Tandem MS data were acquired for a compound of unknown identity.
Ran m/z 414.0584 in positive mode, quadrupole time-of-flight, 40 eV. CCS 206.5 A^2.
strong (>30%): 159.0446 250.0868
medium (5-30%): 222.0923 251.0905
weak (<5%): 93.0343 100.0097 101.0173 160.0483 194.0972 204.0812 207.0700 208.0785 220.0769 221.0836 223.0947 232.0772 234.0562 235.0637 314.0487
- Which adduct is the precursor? [M+H]+
- State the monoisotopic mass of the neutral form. 413.0504
- Peak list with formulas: 250.0868 C16H12NO2+, 234.0562 C15H8NO2+, 222.0923 C15H12NO+, 159.0446 C10H7O2+
- Fragment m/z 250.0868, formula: C16H12NO2+
- Anyone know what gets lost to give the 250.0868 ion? C3H4N2O2S2
- Best-fit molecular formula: C19H15N3O4S2
- rdbe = 14
- Assigned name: 3-methyl-N-{4-[(1,3-thiazol-2-yl)sulfamoyl]phenyl}-1-benzofuran-2-carboxamide
- Enter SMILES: Cc1c(C(=O)Nc2ccc(S(=O)(=O)Nc3nccs3)cc2)oc2ccccc12
